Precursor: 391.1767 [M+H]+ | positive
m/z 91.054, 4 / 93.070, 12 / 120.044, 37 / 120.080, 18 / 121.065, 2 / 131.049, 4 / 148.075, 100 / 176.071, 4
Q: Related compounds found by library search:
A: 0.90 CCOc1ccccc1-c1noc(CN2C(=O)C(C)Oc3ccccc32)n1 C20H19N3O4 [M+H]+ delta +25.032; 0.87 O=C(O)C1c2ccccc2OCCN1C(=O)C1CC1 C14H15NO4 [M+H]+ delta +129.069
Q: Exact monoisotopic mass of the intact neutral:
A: 390.1692
Q: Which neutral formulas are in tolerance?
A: C22H22N4O3 (+0.6 ppm), C17H22F4N4O2 (+3.9 ppm), C16H32F2O4S2 (-4.1 ppm); 53 CHNOPSFCl formulas within 5 ppm
Q: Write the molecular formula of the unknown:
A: C22H22N4O3
Q: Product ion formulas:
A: 148.075 C9H10NO+; 131.049 C9H7O+; 120.080 C8H10N+; 120.044 C7H6NO+; 93.070 C7H9+
Q: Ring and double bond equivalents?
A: 14
Q: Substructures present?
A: amide; lactam; benzene ring; imidazole
Q: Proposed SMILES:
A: CC1Oc2ccccc2N(CC(=O)NCc2ccccc2Cn2ccnc2)C1=O
Q: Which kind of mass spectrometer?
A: Orbitrap ID-X
Q: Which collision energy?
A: 60% (normalized)
